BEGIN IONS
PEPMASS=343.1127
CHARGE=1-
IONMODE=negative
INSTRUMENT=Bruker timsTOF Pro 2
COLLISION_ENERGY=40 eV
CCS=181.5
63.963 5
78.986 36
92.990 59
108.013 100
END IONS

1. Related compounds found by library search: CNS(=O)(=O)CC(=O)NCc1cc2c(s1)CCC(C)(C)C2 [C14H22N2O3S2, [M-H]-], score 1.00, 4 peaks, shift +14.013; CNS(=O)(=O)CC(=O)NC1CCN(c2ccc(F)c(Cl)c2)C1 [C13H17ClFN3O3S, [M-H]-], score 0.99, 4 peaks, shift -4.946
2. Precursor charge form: [M-H]-
3. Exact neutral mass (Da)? 344.1195
4. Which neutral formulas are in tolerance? C18H20N2O3S (+1.5 ppm), C16H22F2N2S2 (+2.1 ppm), C17H25ClO3S (-3.8 ppm), C14H16N8OS (+9.3 ppm); 82 CHNOPSFCl formulas within 10 ppm
5. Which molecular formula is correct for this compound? C18H20N2O3S
6. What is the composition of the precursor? C18H19N2O3S-
7. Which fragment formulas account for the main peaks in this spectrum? 108.013 C2H6NO2S-, 92.990 CH3NO2S-, 78.986 CH3O2S-, 63.963 O2S-
8. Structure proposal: CNS(=O)(=O)CC(=O)N1Cc2ccccc2C(c2ccccc2)C1
